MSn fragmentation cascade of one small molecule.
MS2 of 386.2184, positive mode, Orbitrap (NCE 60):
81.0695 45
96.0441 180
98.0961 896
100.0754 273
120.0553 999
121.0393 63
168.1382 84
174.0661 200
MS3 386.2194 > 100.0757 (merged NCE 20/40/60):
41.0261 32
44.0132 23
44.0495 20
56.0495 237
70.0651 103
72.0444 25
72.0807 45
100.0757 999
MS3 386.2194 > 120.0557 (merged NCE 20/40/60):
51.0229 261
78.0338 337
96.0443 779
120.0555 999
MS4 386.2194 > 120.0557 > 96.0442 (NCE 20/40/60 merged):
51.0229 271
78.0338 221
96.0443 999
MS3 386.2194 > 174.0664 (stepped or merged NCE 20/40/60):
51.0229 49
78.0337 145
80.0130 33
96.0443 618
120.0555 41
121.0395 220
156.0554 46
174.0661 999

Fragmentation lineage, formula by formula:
C20H28N5O3+ -(C15H18N4O2)-> C5H10NO+
C20H28N5O3+ -(C14H22N2O3)-> C6H6N3+
C20H28N5O3+ -(C11H20N2O2)-> C9H8N3O+
Ion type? [M+H]+. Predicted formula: C20H27N5O3. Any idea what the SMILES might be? C1COCCN1CC1CCN(C(=O)CCc2nc(-c3ccccn3)no2)CC1.
